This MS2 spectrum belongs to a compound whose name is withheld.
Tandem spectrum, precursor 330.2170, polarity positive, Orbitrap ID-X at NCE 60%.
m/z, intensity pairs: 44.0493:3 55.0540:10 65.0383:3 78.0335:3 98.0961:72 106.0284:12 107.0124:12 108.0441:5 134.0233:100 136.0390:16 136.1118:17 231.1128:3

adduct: [M+H]+
neutral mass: 329.2103
precursor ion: C19H28N3O2+
fragments: 136.0390 C7H6NO2+, 134.0233 C7H4NO2+, 98.0961 C6H12N+
formula: C19H27N3O2
rdbe: 8
groups: amide; pyridine
smiles: O=C(c1cncc(C(=O)N2CCCCCC2)c1)N1CCCCCC1
name: 1-[5-(azepane-1-carbonyl)pyridine-3-carbonyl]azepane
